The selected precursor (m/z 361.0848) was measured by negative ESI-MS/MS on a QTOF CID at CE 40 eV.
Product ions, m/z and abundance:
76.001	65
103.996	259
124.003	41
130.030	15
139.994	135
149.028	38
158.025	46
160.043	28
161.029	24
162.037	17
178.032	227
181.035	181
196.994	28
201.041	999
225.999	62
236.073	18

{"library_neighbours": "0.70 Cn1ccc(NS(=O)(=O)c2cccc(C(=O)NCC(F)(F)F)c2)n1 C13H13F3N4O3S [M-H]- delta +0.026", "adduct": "[M-H]-", "candidate_formulas": "C15H17F3N2O3S (+2.4 ppm), C15H20FO7P (-2.7 ppm), C11H16F5N4O2P (-2.8 ppm), C12H17Cl2FN8 (-4.6 ppm), C10H15F5N6OS (-7.6 ppm); 130 CHNOPSFCl formulas within 10 ppm", "formula": "C15H17F3N2O3S", "precursor_ion": "C15H16F3N2O3S-", "fragments": "225.999 C9H5FNO3S-; 139.994 C6H4O2S-; 124.003 C3HF3NO-; 103.996 C3F2NO-; 76.001 C2F2N-", "smiles": "C=CCN(C1CC1)S(=O)(=O)c1ccc(C(=O)NCC(F)(F)F)cc1"}
